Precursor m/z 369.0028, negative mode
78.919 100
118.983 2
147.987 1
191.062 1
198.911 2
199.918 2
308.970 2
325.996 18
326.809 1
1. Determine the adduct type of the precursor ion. [M-H]-
2. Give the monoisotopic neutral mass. 370.0099
3. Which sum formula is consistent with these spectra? C13H15BrN4O2S
4. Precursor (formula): C13H14BrN4O2S-
5. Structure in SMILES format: NC(=O)NC1CCN(C(=O)c2cc3cc(Br)sc3[nH]2)CC1
6. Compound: (1-{2-bromo-6H-thieno[2,3-b]pyrrole-5-carbonyl}piperidin-4-yl)urea
7. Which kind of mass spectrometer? Bruker timsTOF Pro 2
8. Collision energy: 60 eV
9. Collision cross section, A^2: 174.4
